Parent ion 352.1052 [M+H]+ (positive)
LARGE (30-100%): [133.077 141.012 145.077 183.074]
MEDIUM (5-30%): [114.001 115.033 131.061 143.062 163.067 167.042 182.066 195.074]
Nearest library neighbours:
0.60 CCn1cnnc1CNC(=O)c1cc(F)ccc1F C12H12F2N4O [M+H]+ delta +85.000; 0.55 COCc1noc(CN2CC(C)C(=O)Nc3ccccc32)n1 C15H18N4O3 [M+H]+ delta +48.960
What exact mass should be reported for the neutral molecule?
351.0965
Composition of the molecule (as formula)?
C15H15F2N5OS
Name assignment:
1-{2-[1-(difluoromethyl)-1H-1,3-benzodiazol-2-yl]ethyl}-3-(4-methyl-1,3-thiazol-2-yl)urea
Inferred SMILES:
Cc1csc(NC(=O)NCCc2nc3ccccc3n2C(F)F)n1
Instrument:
Bruker timsTOF Pro 2
Energy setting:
60 eV
CCS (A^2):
179.0
